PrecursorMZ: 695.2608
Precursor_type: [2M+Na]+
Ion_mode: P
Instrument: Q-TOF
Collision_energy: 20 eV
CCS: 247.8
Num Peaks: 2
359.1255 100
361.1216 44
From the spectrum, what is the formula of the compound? C16H21ClN4O2.
